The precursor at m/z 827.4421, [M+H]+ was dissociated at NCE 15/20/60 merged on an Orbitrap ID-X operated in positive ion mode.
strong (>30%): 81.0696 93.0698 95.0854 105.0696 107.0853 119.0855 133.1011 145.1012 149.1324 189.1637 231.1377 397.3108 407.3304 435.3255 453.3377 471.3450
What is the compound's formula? C42H66O16. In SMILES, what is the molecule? CC1(C)CCC2(C(=O)OC3OC(CO)C(O)C(O)C3O)CCC3(C)C(=CCC4C5(C)CCC(OC6OC(C(=O)O)C(O)C(O)C6O)C(CO)(CO)C5CCC43C)C2C1.
